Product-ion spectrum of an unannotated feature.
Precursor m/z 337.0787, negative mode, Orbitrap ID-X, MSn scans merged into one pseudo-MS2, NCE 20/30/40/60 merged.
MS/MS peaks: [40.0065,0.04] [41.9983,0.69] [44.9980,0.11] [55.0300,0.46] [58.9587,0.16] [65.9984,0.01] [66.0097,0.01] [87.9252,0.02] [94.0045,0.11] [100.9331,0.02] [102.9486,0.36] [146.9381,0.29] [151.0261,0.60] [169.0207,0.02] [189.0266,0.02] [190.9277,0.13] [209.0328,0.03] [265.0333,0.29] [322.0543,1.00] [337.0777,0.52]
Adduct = [M]-
Neutral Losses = CH3 (a methyl radical) to 322.0543
Formula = C14H10F3N5O2
Smiles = Cn1nc(-c2ccc(C(F)(F)F)cc2)nc2c(=O)n(C)c(=O)nc1-2
Name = Walrycin B
